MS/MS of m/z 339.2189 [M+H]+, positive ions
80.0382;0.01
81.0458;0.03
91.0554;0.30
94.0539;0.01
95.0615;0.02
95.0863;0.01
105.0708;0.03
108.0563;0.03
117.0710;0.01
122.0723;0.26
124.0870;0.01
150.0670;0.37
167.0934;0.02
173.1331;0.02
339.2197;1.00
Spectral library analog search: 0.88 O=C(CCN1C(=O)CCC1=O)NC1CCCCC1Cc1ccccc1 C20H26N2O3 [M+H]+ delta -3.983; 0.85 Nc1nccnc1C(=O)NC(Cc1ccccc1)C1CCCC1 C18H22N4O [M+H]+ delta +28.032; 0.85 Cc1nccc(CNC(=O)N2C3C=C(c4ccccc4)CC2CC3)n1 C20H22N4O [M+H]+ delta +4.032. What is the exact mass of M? 338.2107. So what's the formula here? C20H26N4O. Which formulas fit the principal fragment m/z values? 150.0670 C7H8N3O+; 122.0723 C6H8N3+; 91.0554 C7H7+. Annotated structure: O=C(CN(C)c1cnccn1)NC(c1ccccc1)C1CCCCC1. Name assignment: N-[cyclohexyl(phenyl)methyl]-2-[methyl(pyrazin-2-yl)amino]acetamide. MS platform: Bruker timsTOF Pro 2. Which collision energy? 20/40/60 eV combined. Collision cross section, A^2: 185.3.
